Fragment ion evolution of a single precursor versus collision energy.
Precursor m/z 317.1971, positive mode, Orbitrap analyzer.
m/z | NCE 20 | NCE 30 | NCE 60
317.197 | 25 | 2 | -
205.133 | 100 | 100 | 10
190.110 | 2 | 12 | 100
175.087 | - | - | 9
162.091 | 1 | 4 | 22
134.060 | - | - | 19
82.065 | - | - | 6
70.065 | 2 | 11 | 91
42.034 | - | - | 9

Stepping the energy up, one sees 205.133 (C12H17N2O+) lose its lead to 190.110 (C11H14N2O+).
adduct: [M+H]+
fragments: 205.133 C12H17N2O+, 190.110 C11H14N2O+, 162.091 C10H12NO+, 134.060 C8H8NO+, 70.065 C4H8N+
formula: C17H24N4O2
smiles: COc1ccccc1N1CCN(Cc2nc(C(C)C)no2)CC1
name: 1-(2-methoxyphenyl)-4-{[3-(propan-2-yl)-1,2,4-oxadiazol-5-yl]methyl}piperazine
